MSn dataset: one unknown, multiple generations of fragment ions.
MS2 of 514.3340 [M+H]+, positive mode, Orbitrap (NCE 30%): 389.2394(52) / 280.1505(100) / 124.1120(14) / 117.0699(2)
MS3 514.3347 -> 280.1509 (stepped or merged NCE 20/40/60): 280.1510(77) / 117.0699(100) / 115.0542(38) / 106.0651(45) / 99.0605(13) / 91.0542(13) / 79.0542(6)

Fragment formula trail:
C29H42F2N5O+ -(C13H22N4)-> C16H20F2NO+
Formula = C29H41F2N5O
Smiles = C(CN1C2CCC1CC(n1c(C)nnc1C(C)C)C2)C(NC(=O)C1CCC(F)(F)CC1)c1ccccc1
Name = Maraviroc
